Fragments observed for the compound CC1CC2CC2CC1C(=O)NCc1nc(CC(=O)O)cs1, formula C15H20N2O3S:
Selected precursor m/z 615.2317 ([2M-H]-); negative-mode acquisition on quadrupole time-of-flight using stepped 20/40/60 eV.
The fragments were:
major, over 30%: 263.123 [C14H19N2OS-]
moderate, 5 to 30%: 70.997, 191.119
minor, up to 5%: 229.134, 615.234
Ion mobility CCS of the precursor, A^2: 245.9
